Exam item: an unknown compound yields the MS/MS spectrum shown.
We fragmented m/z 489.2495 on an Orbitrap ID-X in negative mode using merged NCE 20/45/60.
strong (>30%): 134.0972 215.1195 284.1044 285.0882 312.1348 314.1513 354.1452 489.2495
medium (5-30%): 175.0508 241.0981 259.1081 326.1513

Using [M-H]-, the arithmetic 489.2495 + 1.0073 gives 490.2568 Da for M.
Neutral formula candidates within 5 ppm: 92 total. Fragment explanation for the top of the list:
C23H35ClN8O2 -0.8 ppm, 93%
C18H32F2N10O4 -1.7 ppm, 78%
C26H36F2N4OS -2.1 ppm, 78%
C28H34N4O4 -2.5 ppm, 94%
Selected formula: C28H34N4O4 (error -2.5 ppm, RDBE 14).
Interpreting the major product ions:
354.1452 C19H20N3O4-, loss of C9H13N
314.1513 C17H20N3O3-, loss of C11H13NO
312.1348 C17H18N3O3-, loss of C11H15NO
285.0882 C15H13N2O4-, loss of C13H20N2
284.1044 C15H14N3O3-, loss of C13H19NO
259.1081 C14H15N2O3-, loss of C14H18N2O
241.0981 C14H13N2O2-, loss of C14H20N2O2
215.1195 C13H15N2O-, loss of C15H18N2O3
134.0972 C9H12N-, loss of C19H21N3O4
The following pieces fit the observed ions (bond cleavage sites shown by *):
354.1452 *C(=O)CN1C(=O)C2CCCCN2c2ccc(C(=O)N3CCOCC3)cc21
314.1513 *N1C(=O)C2CCCCN2c2ccc(C(=O)N3CCOCC3)cc21
312.1348 *N1C(=O)C2CCCCN2c2ccc(C(=O)N3CCOCC3)cc21
284.1044 *NC(=O)CN1C(=O)C2CCCCN2c2ccc(C(*)=O)cc21
Assigned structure CC(C)c1ccc(NC(=O)CN2C(=O)C3CCCCN3c3ccc(C(=O)N4CCOCC4)cc32)cc1; molecular formula C28H34N4O4.
